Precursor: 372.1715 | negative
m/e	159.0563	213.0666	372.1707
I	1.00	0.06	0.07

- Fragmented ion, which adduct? [M-H]-
- Possible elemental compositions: C23H23N3O2 (-0.7 ppm), C12H26ClF2N7O2 (-4.5 ppm), C13H24FN9OS (-5.6 ppm), C17H25F2N3O4 (-6.8 ppm), C13H26F3N5O2S (+7.6 ppm); 65 CHNOPSFCl formulas within 10 ppm
- Molecular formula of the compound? C23H23N3O2
- Connectivity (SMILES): O=C(CCCc1nc2ccccc2c(=O)[nH]1)N1CC2CCC1c1ccccc12
- Identity: rac-2-{4-[(1R,8S)-9-azatricyclo[6.2.2.0,2,7]dodeca-2,4,6-trien-9-yl]-4-oxobutyl}-3,4-dihydroquinazolin-4-one
- MS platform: Bruker timsTOF Pro 2
- Collision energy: 40 eV
- CCS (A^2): 192.4
